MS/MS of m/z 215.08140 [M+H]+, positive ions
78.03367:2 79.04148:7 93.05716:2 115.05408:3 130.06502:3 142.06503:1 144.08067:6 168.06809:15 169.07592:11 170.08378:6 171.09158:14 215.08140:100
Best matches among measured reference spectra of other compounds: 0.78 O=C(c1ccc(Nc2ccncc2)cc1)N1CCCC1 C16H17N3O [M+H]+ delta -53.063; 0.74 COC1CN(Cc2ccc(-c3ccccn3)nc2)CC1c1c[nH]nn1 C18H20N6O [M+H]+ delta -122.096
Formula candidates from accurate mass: C12H10N2O2 (-0.5 ppm), C9H14ClF3 (+2.4 ppm), C7H11ClN6 (+3.5 ppm); 4 CHNOPSFCl formulas within 5 ppm
Formula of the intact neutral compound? C12H10N2O2
Precursor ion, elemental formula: C12H11N2O2+
Label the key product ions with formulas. 171.09158 C11H11N2+; 170.08378 C11H10N2+; 169.07592 C11H9N2+; 168.06809 C11H8N2+; 79.04148 C5H5N+
Deduced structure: O=C(O)c1cccc(Nc2ccncc2)c1
Instrument: Orbitrap ID-X
Energy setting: NCE 20/60 merged
